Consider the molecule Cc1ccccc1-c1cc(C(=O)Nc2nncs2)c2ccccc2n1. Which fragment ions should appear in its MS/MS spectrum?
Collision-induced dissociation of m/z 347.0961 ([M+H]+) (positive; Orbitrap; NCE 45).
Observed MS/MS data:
219.1044:22 220.1121:69 233.1074:44 245.1075:7 260.1183:100 288.1135:15 319.1012:41 347.0959:56
